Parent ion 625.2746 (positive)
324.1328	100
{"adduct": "[2M+Na]+", "formula": "C16H19N3O3", "instrument": "Bruker timsTOF Pro 2", "collision_energy": "20 eV", "ccs": "244.5"}
